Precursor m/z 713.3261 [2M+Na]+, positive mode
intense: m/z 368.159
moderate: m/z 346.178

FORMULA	C18H23N3O4
PRECURSOR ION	C36H46N6NaO8+
FRAGMENTS	368.159 C18H23N3NaO4+
RDBE	9
INSTRUMENT	Bruker timsTOF Pro 2
COLLISION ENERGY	40 eV
CCS	251.2
